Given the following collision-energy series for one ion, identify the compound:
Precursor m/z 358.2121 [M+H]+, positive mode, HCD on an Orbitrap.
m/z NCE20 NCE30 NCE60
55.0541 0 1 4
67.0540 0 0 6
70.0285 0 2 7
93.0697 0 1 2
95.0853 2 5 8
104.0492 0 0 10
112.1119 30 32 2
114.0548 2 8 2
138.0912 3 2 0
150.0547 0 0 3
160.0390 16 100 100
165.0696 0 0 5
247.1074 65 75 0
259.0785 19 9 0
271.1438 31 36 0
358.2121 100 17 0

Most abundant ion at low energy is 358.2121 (C20H28N3O3+); at high energy it is 160.0390 (C9H6NO2+).
Question: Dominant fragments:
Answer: 271.1438 C16H19N2O2+; 247.1074 C13H15N2O3+; 160.0390 C9H6NO2+; 112.1119 C7H14N+
Question: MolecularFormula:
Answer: C20H27N3O3
Question: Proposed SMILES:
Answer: Cc1cc(C(=O)N2CCOCC2)ccc1NC(=O)N1CCC(C2CC2)C1
